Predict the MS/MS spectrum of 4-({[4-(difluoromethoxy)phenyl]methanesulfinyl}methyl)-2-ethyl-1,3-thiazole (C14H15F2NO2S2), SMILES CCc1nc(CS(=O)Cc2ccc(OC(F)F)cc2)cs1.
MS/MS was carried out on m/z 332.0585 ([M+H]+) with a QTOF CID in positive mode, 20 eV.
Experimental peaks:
332.0594: 0.17, 189.0186: 0.03, 175.0126: 0.08, 157.0464: 1.00
127.0453: 0.30, 126.0375: 0.15, 107.0496: 0.06
CCS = 161.8
